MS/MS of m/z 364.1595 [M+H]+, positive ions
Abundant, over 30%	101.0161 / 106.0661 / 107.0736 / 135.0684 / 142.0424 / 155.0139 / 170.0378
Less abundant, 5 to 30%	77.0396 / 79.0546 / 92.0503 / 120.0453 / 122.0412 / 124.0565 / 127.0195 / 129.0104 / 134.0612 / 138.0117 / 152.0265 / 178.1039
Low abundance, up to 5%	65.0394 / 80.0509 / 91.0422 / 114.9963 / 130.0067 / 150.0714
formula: C19H23ClFN3O
fragments: 170.0378 C8H9ClNO+, 155.0139 C7H6ClNO+, 134.0612 C8H8NO+
smiles: COc1ncc(C(C)NC2CCN(c3cccc(F)c3)CC2)cc1Cl
name: N-[1-(5-chloro-6-methoxypyridin-3-yl)ethyl]-1-(3-fluorophenyl)piperidin-4-amine
instrument: Bruker timsTOF Pro 2
collision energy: 60 eV
ccs: 185.1
